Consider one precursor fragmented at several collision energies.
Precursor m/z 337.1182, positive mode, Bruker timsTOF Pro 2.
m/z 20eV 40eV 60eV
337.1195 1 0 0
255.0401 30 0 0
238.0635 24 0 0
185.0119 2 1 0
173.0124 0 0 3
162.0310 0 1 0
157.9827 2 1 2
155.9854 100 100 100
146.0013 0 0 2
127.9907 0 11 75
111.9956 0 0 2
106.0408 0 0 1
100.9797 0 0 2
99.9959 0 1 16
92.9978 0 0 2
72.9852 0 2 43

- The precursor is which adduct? [M+H]+
- Exercise: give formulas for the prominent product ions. 255.0401 C8H8ClN6O2+; 238.0635 C12H13ClNO2+; 155.9854 C6H3ClNO2+; 127.9907 C5H3ClNO+; 99.9959 C4H3ClN+
- Deduce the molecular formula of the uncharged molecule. C14H17ClN6O2
- Putative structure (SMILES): O=C(NCc1nnn[nH]1)c1cnc(OC2CCCCC2)c(Cl)c1
- What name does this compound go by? 5-chloro-6-(cyclohexyloxy)-N-[(1H-1,2,3,4-tetrazol-5-yl)methyl]pyridine-3-carboxamide
